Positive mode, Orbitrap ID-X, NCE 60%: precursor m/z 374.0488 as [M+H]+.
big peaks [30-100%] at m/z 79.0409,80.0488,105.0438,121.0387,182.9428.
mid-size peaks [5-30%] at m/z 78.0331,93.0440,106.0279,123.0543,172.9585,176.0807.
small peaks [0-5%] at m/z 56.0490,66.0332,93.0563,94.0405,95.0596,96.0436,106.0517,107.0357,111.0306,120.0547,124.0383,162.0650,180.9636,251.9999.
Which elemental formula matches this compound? C17H16BrN3O2. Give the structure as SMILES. CCC1=NN(C(=O)c2ccncc2)C(O)(c2ccc(Br)cc2)C1.
